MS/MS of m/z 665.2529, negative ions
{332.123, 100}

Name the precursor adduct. [2M-H]-
From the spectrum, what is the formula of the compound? C14H18F3N3O3
Fragment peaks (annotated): 332.123 C14H17F3N3O3-
Instrument: Bruker timsTOF Pro 2
Which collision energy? 20 eV
CCS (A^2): 243.0
